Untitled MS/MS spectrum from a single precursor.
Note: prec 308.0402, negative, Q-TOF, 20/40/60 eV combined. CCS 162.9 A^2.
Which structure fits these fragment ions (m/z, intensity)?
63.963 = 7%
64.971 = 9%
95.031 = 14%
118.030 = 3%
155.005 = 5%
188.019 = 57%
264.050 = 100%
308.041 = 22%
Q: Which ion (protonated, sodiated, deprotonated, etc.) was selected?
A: [M-H]-
Q: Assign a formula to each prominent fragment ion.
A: 264.050 C13H11FNO2S-, 188.019 C7H7FNO2S-, 95.031 C6H4F-
Q: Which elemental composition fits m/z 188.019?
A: C7H7FNO2S-
Q: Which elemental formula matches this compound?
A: C14H12FNO4S
Q: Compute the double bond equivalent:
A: 9
Q: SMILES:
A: O=C(O)c1cccc(S(=O)(=O)NCc2ccccc2F)c1
